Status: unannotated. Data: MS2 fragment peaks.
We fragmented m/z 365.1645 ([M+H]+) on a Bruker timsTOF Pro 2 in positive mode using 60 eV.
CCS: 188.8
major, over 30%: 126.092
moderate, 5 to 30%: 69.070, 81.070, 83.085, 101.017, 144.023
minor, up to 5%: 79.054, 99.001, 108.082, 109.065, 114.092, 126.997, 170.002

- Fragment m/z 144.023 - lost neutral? C13H19NO2
- Chemical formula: C17H24N4O3S
- Annotation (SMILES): NC(=O)c1cnc(NC(=O)C2CCC(NC(=O)C3CCCC3)CC2)s1
- Name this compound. 2-(4-cyclopentaneamidocyclohexaneamido)-1,3-thiazole-5-carboxamide
